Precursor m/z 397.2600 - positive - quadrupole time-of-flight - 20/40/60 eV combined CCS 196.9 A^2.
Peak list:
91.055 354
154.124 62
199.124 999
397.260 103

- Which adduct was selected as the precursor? [M+H]+
- Uncharged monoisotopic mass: 396.2525
- Formula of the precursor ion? C23H33N4O2+
- m/z 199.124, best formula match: C13H15N2+
- Formula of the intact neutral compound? C23H32N4O2
- Deduced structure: Cc1nn(Cc2ccccc2)c(C)c1CNC(=O)C1COCCN1C1CCCC1
